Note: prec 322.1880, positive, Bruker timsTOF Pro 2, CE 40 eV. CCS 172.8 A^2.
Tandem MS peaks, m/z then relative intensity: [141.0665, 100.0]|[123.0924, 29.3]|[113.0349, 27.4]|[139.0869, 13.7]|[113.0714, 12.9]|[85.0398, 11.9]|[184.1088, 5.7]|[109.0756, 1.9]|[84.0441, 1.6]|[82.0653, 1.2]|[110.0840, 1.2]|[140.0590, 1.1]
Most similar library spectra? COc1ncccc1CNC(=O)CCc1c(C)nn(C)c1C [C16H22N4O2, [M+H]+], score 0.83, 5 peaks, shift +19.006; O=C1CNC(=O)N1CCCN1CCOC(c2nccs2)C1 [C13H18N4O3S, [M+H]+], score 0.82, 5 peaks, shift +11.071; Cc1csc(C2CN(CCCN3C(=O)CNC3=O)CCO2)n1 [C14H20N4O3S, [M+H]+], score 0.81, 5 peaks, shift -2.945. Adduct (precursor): [M+H]+. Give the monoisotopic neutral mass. 321.1801. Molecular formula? C15H23N5O3. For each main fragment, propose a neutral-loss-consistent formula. 141.0665 C6H9N2O2+; 123.0924 C7H11N2+; 113.0349 C4H5N2O2+. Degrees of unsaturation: 7. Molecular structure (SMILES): C(CN1C(=O)CNC1=O)CN1CCOCC1c1c(C)n[nH]c1C.
